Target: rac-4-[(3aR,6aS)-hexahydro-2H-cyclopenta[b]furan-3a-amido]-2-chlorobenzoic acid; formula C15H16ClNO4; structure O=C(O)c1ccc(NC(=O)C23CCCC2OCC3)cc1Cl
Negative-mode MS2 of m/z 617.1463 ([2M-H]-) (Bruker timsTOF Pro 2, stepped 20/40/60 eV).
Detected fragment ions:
- high, above 30% of base peak: 308.0697 [C15H15ClNO4-]
- mid, 5-30%: 264.0800 [C14H15ClNO2-]
- low, below 5%: 228.1030 [C14H14NO2-]
